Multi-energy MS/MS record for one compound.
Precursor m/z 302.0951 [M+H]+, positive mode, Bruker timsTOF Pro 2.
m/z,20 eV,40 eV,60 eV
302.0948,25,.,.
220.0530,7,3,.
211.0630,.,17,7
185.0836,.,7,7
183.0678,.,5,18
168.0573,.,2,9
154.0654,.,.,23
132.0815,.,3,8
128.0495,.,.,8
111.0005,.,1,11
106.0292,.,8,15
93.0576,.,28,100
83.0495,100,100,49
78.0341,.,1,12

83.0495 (C5H7O+) rules the low-energy spectrum, and 93.0576 (C6H7N+) rules the high-energy one.
- Peak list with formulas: 211.0630 C13H9NO2+; 183.0678 C12H9NO+; 154.0654 C11H8N+; 111.0005 C6H4Cl+; 106.0292 C6H4NO+; 93.0576 C6H7N+; 83.0495 C5H7O+; 78.0341 C5H4N+
- What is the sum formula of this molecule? C17H16ClNO2
- Please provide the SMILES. CC1CC1C(=O)Nc1ccccc1Oc1ccccc1Cl
